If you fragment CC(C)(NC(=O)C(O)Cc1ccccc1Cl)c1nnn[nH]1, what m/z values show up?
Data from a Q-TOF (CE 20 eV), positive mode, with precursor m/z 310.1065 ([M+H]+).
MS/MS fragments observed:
m/z:128.094, relInt:100, id:C4H10N5+
m/z:111.067, relInt:76, id:C4H7N4+
m/z:200.048, relInt:73, id:C9H11ClNO2+
m/z:83.061, relInt:20
m/z:310.108, relInt:19, id:C13H17ClN5O2+
m/z:155.026, relInt:17, id:C8H8ClO+
m/z:182.037, relInt:8, id:C9H9ClNO+
m/z:172.053, relInt:7, id:C8H11ClNO+
m/z:139.031, relInt:4, id:C8H8Cl+
m/z:210.104, relInt:3
m/z:140.027, relInt:2
